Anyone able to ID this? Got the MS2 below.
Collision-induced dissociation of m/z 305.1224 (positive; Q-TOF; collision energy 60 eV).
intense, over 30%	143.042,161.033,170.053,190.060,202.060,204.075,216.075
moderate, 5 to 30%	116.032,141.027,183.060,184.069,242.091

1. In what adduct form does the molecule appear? [M+H]+
2. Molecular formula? C12H15F3N4O2
3. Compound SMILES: Cc1cc(C(F)(F)F)nc(N2CCCC(O)(C(N)=O)C2)n1
